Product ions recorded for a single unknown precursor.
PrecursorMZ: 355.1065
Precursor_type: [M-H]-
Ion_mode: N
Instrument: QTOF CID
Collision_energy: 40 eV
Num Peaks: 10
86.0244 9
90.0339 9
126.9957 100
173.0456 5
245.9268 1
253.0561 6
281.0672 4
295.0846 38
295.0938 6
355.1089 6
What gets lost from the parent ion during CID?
C2H4O2 (acetic acid) to 295.0846
Formula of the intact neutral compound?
C16H21ClN2O5
Suggested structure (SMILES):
COc1cccc(Cl)c1C(=O)N1CCOC(CN(C)CC(=O)O)C1
